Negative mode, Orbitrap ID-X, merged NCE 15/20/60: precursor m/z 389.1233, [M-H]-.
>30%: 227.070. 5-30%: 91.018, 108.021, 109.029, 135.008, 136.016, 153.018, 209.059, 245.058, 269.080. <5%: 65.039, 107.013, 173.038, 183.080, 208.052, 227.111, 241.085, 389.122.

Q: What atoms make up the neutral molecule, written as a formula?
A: C20H22O8
Q: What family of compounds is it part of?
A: Phenylpropanoids and polyketides / Stilbenes
Q: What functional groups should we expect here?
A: ketone; phenol; alcohol; glycoside; benzene ring
Q: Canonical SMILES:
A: O=C(Cc1ccccc1)c1ccc(OC2OC(CO)C(O)C(O)C2O)cc1O
